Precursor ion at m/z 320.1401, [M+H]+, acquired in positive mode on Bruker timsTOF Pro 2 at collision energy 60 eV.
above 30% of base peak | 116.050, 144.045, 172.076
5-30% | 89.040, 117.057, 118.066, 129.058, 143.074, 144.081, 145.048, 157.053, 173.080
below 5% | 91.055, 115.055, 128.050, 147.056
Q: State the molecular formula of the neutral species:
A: C19H17N3O2
Q: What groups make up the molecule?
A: amide, benzene ring, indole
Q: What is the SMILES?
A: CCn1cc(C(=O)Nc2ccc3oc(C)nc3c2)c2ccccc21
